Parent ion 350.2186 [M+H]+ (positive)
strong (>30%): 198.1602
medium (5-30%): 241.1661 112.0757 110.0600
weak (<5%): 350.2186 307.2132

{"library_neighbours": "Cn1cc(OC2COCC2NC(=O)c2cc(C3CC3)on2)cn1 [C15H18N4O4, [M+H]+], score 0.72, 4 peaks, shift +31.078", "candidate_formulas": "C17H27N5O3 (-0.2 ppm), C17H35NO2S2 (+1.2 ppm), C16H31NO7 (+3.6 ppm); 10 CHNOPSFCl formulas within 5 ppm", "formula": "C17H27N5O3", "fragments": "241.1661 C11H21N4O2+, 198.1602 C10H20N3O+, 112.0757 C6H10NO+, 110.0600 C6H8NO+", "smiles": "CCc1ncc(CNC(=O)N2CCN(C(=O)N3CCCCC3)CC2)o1", "name": "N-[(2-ethyl-1,3-oxazol-5-yl)methyl]-4-(piperidine-1-carbonyl)piperazine-1-carboxamide", "instrument": "Orbitrap ID-X", "collision_energy": "15% (normalized)"}
